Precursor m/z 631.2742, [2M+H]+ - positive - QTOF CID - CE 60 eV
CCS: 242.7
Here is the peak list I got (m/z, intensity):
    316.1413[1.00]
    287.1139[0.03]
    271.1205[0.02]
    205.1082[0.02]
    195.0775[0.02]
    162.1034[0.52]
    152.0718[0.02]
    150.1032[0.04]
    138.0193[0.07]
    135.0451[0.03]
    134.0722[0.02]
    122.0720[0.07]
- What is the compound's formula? C15H17N5O3
- Major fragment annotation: 316.1413 C15H18N5O3+, 162.1034 C9H12N3+, 122.0720 C6H8N3+
- Deduced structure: NC(=O)c1ccc(C(=O)NCc2nnc(C3CC3)n2C2CC2)o1
